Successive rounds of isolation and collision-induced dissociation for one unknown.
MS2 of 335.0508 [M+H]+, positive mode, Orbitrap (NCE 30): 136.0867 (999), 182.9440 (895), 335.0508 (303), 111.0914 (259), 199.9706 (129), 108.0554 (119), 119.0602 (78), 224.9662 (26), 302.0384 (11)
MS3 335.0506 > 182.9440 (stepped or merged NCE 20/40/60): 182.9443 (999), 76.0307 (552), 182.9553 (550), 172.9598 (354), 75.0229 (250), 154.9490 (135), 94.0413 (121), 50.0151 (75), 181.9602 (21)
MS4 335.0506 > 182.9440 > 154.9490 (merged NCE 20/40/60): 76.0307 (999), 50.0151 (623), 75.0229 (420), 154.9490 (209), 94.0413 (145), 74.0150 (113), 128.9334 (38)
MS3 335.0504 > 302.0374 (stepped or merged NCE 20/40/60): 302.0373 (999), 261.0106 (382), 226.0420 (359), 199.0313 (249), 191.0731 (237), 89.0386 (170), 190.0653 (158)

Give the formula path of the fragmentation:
C14H16BrN4O+ -(C7H12N4)-> C7H4BrO+ -(CO)-> C6H4Br+
1. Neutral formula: C14H15BrN4O
2. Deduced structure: CCn1ncc(C=NNC(=O)c2cccc(Br)c2)c1C
